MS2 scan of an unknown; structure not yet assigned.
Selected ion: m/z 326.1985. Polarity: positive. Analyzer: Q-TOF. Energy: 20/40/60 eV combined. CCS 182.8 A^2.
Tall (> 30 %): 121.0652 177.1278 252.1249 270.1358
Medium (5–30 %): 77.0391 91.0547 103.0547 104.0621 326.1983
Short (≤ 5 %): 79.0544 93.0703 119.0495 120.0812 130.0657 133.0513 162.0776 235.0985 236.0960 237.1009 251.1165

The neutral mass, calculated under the [M+H]+ assumption, is 326.1985 - 1.0073 = 325.1912 Da.
Of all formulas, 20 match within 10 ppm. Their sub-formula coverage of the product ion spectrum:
C15H24FN5O2 -0.6 ppm, 56%
C10H25ClFN9 +2.1 ppm, 63%
C18H23N5O +3.0 ppm, 100%
C15H27N5OS -7.4 ppm, 55%
The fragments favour C18H23N5O (+3.0 ppm; RDBE 10).
Explained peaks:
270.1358 C14H16N5O+, loss of butene (C4H8)
252.1249 C14H14N5+, loss of C4H10O
177.1278 C12H17O+, loss of C6H7N5
121.0652 C8H9O+, loss of C10H15N5
103.0547 C8H7+, loss of C10H17N5O
91.0547 C7H7+, loss of C11H17N5O; benzyl/tropylium
77.0391 C6H5+, loss of C12H19N5O; phenyl
Give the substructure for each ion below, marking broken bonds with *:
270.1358 *OCc1cccc(CNc2ncnc3c2cnn3C)c1
252.1249 *Cc1cccc(CNc2ncnc3c2cnn3C)c1
177.1278 *Cc1cccc(COC(C)(C)C)c1
121.0652 *Cc1cccc(CO*)c1
Conclusion: N-({3-[(tert-butoxy)methyl]phenyl}methyl)-1-methyl-1H-pyrazolo[3,4-d]pyrimidin-4-amine, C18H23N5O, Cn1ncc2c(NCc3cccc(COC(C)(C)C)c3)ncnc21.
